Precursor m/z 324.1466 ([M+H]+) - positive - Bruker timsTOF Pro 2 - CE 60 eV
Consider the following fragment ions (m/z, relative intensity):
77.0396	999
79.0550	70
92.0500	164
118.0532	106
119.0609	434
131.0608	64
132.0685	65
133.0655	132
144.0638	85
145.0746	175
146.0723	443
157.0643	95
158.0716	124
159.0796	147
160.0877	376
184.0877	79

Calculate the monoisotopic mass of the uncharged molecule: 323.1382
Composition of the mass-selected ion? C17H18N5O2+
Product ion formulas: 158.0716 C9H8N3+; 92.0500 C6H6N+; 79.0550 C6H7+; 77.0396 C6H5+
Deduce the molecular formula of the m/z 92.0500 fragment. C6H6N+
Product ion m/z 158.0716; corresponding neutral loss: C8H10N2O2
Diagnostic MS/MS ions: 77.0396 = phenyl
Elemental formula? C17H17N5O2
What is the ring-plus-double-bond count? 12
What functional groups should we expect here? amide, benzene ring
Give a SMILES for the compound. CCc1nnnn1-c1ccccc1NC(=O)COc1ccccc1
